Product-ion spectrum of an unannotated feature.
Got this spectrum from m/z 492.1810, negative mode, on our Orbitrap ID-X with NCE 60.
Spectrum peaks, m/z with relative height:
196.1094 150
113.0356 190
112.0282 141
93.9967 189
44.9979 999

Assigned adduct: [M+HCOO]-. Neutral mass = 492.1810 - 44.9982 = 447.1828 Da.
A 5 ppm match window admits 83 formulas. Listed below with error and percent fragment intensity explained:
C22H29N3O5S 0.0 ppm, 100%
C18H25F4N7S -0.1 ppm, 100%
C20H31F2N3O2S2 +0.5 ppm, 100%
C12H27F2N9O5S +0.9 ppm, 100%
C15H29N9O3S2 -1.5 ppm, 100%
No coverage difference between C22H29N3O5S and C18H25F4N7S was observed; formula = C22H29N3O5S (0.0 ppm, RDBE 10).
Product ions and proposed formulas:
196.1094 C9H14N3O2-, loss of C14H16O5S
113.0356 C4H5N2O2-, loss of C19H25NO5S
112.0282 C4H4N2O2-, loss of C19H26NO5S
93.9967 CH4NO2S-, loss of C22H26N2O5
Assigned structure CCc1ccc(-c2ccc(C(=O)N(CC(=O)NC)CC3CCN(S(C)(=O)=O)C3)o2)cc1; molecular formula C22H29N3O5S.
